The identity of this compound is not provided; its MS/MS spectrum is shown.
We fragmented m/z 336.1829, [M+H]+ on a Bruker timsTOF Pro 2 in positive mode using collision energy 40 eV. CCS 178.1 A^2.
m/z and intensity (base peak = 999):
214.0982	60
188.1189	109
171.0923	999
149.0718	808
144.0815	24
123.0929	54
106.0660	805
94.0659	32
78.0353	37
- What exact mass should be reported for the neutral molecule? 335.1746
- Determine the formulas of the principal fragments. 214.0982 C12H12N3O+, 188.1189 C11H14N3+, 171.0923 C11H11N2+, 149.0718 C8H9N2O+, 123.0929 C7H11N2+, 106.0660 C7H8N+, 94.0659 C6H8N+, 78.0353 C5H4N+
- Which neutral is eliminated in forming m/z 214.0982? C7H10N2
- Which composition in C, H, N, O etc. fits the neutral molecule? C19H21N5O
- What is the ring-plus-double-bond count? 12
- Please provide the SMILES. O=C(NCCc1ccccn1)NCCc1ccn(-c2ccccc2)n1
